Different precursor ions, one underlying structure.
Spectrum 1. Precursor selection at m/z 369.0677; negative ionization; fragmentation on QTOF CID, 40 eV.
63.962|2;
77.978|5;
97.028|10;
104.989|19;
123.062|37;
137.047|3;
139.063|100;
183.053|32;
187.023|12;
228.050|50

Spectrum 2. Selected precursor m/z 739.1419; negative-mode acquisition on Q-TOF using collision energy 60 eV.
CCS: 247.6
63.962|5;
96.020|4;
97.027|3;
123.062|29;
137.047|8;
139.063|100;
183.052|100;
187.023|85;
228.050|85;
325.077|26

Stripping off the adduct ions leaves 370.0750 from 369.0677 as [M-H]-; 370.0746 from 739.1419 as [2M-H]-.
FORMULA: C14H15FN4O5S
FRAGMENTS: from the [2M-H]- precursor, 228.050 C10H11FNO2S-, 183.052 C6H7N4O3-, 139.063 C5H7N4O-, 137.047 C5H5N4O-, 123.062 C8H8F-
SMILES: Cc1ccc(CS(=O)(=O)N2Cc3n[nH]c(=O)n3CC2C(=O)O)cc1F
